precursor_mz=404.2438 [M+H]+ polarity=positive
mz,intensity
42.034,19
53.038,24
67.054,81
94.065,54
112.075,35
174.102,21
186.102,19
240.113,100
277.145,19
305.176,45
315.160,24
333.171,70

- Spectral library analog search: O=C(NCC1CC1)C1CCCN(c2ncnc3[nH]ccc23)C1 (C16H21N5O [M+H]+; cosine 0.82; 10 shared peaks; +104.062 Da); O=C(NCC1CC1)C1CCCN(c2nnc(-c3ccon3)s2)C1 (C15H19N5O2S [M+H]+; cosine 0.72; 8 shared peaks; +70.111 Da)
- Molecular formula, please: C24H29N5O
- Write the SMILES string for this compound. Cc1ccc(-c2cc3c(N4CCCC(C(=O)NCC5CC5)C4)nccn3n2)c(C)c1
- Compound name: N-(cyclopropylmethyl)-1-[2-(2,4-dimethylphenyl)pyrazolo[1,5-a]pyrazin-4-yl]piperidine-3-carboxamide
- Which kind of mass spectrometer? Orbitrap ID-X
- Energy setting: 60% (normalized)
